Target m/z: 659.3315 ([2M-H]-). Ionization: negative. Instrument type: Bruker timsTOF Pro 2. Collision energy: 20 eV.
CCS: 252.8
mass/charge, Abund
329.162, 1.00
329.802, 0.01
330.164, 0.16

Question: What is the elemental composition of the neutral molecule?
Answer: C17H22N4O3
Question: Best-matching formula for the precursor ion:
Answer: C34H43N8O6-
Question: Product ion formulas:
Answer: 329.162 C17H21N4O3-
